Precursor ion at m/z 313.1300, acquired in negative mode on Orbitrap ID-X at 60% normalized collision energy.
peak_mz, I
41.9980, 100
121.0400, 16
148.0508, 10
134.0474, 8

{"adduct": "[M-H]-", "neutral_mass": "314.1379", "formula": "C16H18N4O3", "fragments": "148.0508 C7H6N3O-, 134.0474 C7H6N2O-, 121.0400 C6H5N2O-, 41.9980 CNO-", "diagnostic_ions": "41.9980 = cyanate", "rdbe": "10", "smiles": "Cn1cc(C2CC(C(=O)O)CN(C(=O)c3ccncc3)C2)cn1"}
